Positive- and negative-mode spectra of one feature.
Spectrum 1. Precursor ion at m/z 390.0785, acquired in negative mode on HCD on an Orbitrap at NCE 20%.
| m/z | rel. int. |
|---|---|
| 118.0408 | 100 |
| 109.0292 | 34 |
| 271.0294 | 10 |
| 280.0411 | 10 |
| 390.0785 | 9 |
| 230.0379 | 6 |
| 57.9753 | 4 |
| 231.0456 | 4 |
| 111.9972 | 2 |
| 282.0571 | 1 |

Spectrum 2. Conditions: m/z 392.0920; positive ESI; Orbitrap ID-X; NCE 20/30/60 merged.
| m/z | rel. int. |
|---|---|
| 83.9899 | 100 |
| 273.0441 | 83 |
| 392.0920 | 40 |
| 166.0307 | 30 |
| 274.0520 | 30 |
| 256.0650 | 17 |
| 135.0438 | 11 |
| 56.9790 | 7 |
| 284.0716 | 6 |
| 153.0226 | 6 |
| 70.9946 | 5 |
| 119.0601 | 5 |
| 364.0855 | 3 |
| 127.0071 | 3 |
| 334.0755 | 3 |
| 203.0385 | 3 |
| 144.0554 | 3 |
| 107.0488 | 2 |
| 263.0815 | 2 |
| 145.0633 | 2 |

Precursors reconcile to 391.0858 from 390.0785 as [M-H]-, 391.0847 from 392.0920 as [M+H]+.
Identify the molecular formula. C18H13N7O2S
Product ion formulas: from the [M-H]- precursor, 280.0411 C12H6N7S-; 271.0294 C12H7N4O2S-; 118.0408 C6H4N3-; 109.0292 C6H5O2-
Best-matching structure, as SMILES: c12ccccc1OC(c1nn3c(Cn4nnc5ccccc54)nnc3s1)CO2
